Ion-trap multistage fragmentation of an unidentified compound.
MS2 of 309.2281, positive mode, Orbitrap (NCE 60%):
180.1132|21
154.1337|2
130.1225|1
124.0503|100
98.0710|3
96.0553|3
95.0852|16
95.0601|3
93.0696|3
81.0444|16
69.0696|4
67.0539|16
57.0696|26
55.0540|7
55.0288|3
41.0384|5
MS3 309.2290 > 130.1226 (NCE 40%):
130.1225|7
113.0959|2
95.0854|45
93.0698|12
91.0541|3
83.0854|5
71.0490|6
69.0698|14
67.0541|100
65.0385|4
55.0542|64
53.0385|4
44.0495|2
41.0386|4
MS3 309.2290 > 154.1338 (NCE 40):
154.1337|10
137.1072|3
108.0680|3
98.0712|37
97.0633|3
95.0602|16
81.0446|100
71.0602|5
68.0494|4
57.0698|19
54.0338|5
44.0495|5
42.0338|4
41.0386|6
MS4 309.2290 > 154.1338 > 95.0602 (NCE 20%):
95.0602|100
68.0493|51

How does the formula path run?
C16H29N4O2+ -(C9H13N3O)-> C7H16NO+
C16H29N4O2+ -(C8H13NO2)-> C8H16N3+ -(C3H9N)-> C5H7N2+
Adduct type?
[M+H]+
Write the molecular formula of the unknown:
C16H28N4O2
Give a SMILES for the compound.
CCCCn1ncc(NC(=O)NCC2CCOC(C)C2)c1C
